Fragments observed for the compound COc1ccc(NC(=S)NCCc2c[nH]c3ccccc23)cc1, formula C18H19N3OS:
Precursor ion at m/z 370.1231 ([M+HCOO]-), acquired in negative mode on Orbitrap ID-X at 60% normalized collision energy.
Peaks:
strong (>30%): 132.0321 159.0919 [C10H11N2-]
medium (5-30%): 44.9976 57.9751 [CNS-] 107.0370 [C6H5NO-] 147.0555
